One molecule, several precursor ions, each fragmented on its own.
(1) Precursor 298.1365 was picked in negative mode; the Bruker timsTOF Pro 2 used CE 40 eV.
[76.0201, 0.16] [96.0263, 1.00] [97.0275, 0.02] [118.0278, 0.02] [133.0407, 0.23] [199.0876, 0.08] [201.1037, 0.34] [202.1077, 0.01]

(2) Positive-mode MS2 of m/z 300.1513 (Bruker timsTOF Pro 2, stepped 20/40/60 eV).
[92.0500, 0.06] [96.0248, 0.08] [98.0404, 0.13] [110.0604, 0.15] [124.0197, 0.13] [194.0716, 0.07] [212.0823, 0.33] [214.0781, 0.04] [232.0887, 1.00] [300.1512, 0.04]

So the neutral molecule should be 299.1438 from 298.1365 as [M-H]-; 299.1440 from 300.1513 as [M+H]+.
formula: C17H18FN3O
fragments: from the [M-H]- precursor, 201.1037 C12H13N2O-; 199.0876 C12H11N2O-; 133.0407 C7H5N2O-; 96.0263 C5H3FN-
smiles: O=C(Nc1cccc(NC2CCCC2)c1)c1ccncc1F
name: N-[3-(cyclopentylamino)phenyl]-3-fluoropyridine-4-carboxamide
